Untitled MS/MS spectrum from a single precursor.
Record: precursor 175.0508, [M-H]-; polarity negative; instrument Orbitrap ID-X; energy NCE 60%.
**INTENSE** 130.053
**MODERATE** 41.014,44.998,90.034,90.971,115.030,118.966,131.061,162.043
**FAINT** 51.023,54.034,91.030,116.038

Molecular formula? C9H8N2O2. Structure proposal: Cc1c(C(=O)O)ccc2cncn12.
